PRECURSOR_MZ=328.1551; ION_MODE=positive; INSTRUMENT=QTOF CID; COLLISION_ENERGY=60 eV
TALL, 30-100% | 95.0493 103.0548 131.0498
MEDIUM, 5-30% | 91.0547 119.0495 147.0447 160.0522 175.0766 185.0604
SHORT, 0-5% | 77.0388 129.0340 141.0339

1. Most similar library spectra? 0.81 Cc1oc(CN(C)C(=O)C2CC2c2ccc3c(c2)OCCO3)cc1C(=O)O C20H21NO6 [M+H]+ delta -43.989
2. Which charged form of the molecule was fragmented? [M+H]+
3. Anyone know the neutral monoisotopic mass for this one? 327.1471
4. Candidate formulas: C12H21N7O2S (+0.2 ppm), C19H21NO4 (+2.3 ppm), C13H23F2NO6 (-4.6 ppm), C13H22N5O3P (+5.5 ppm), C9H23Cl2N9 (+7.6 ppm); 38 CHNOPSFCl formulas within 10 ppm
5. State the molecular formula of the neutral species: C19H21NO4
6. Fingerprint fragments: 91.0547 = benzyl/tropylium, 77.0388 = phenyl
7. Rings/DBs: 10
8. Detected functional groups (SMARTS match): amide, benzene ring, furan
9. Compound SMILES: Cc1ccc(CN(C)C(=O)C2CC2c2ccc3c(c2)OCCO3)o1
